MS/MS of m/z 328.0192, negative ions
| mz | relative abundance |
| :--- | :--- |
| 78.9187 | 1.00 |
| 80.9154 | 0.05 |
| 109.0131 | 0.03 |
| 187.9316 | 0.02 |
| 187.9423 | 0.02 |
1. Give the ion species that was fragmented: [M-H]-
2. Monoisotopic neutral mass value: 329.0263
3. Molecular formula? C13H16BrNO4
4. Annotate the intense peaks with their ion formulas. 78.9187 Br-
5. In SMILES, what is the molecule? O=C(O)CC1(NC(=O)c2coc(Br)c2)CCCCC1
6. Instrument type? Bruker timsTOF Pro 2
7. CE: 60 eV
8. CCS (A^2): 168.5
